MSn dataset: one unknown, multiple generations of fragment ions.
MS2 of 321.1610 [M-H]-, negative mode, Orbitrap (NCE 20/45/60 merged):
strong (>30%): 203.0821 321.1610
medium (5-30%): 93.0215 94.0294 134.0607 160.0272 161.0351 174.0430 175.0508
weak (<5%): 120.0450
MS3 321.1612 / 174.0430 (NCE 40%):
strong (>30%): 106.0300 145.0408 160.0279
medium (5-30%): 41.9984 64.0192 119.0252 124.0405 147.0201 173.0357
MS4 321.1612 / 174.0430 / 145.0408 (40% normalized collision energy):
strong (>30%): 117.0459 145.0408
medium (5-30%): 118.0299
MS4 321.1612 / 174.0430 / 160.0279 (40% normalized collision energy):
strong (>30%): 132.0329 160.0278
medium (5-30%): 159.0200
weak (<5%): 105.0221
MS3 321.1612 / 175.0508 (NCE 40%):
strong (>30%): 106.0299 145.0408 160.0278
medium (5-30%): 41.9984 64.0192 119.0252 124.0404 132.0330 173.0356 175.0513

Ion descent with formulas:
C20H21N2O2-, minus C11H15 gives C9H6N2O2-, minus CHO gives C8H5N2O-
C20H21N2O2-, minus C11H15 gives C9H6N2O2-, minus CH2 gives C8H4N2O2-
C20H21N2O2-, minus C11H14 gives C9H7N2O2-
- Determine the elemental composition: C20H22N2O2
- What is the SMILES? Cc1ccccc1C1CC(N(C(=O)c2cncc(O)c2)C2CC2)C1
